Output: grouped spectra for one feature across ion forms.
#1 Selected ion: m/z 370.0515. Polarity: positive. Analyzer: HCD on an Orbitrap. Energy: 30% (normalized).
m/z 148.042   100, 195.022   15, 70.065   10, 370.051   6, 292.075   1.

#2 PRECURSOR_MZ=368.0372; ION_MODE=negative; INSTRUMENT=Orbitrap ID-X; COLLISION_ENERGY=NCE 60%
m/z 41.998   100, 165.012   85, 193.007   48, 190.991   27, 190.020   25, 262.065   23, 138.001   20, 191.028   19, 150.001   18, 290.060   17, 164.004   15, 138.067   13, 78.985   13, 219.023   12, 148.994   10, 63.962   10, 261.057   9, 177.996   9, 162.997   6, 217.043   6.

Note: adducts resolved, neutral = 369.0442 from 370.0515 as [M+H]+; 369.0445 from 368.0372 as [M-H]-.
State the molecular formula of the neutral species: C14H15N3O5S2. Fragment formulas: from the [M+H]+ precursor, 195.022 C8H7N2O2S+, 148.042 C5H10NO2S+, 70.065 C4H8N+. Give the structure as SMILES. s1c(NC(=O)C2CCCN2S(C)(=O)=O)nc2cc3c(cc12)OCO3.
